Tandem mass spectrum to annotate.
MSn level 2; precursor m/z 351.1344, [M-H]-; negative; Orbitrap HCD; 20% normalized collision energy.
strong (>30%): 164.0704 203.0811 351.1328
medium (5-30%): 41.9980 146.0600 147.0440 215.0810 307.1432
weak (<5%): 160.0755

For [M-H]- the neutral molecule weighs 351.1344 + 1.0073 = 352.1417.
My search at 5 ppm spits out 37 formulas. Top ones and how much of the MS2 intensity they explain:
C10H18F2N8O4 -0.7 ppm, 100%
C20H20N2O4 -1.8 ppm, 100%
C13H20N8O2S -3.7 ppm, 100%
Tie-break: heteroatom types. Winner C20H20N2O4 (-1.8 ppm, RDBE 12); runner-up C10H18F2N8O4 needs more element kinds.
My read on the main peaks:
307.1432 C19H19N2O2-, loss of carbon dioxide (CO2)
203.0811 C11H11N2O2-, loss of C9H8O2
164.0704 C9H10NO2-, loss of C11H9NO2
147.0440 C9H7O2-, loss of C11H12N2O2
41.9980 CNO-, loss of C19H19NO3; cyanate
Here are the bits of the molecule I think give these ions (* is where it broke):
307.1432 *C(Cc1ccccc1)NC(=O)Cn1ccc2cc(OC)ccc21
203.0811 *NC(=O)Cn1ccc2cc(OC)ccc21
164.0704 *NC(Cc1ccccc1)C(=O)O
147.0440 *C(Cc1ccccc1)C(=O)O
Formula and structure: C20H20N2O4; COc1ccc2c(ccn2CC(=O)NC(Cc2ccccc2)C(=O)O)c1
